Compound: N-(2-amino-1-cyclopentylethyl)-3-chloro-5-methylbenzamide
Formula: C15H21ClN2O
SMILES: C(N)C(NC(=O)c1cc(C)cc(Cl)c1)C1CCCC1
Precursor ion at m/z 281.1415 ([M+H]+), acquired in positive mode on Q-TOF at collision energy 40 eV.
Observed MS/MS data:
s (>30%): 125.0159 153.0112. m (5-30%): 95.0862 264.1151. w (<5%): 89.0394 127.0317 152.0269 170.0370.
Collision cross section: 174.3
